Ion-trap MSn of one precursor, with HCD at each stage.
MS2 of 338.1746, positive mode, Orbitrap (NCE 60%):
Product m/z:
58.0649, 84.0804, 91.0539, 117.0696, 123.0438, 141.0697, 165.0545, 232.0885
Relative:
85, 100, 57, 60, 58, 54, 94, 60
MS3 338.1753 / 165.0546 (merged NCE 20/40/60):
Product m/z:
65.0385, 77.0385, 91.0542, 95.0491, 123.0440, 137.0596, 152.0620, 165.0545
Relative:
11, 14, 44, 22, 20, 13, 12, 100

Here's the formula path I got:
C21H24NO3+, minus C12H15N gives C9H9O3+
Adduct	[M+H]+
Formula	C21H23NO3
Smiles	CN(C)CCC=C1c2ccccc2COc2ccc(CC(=O)O)cc21
Name	Olopatadine
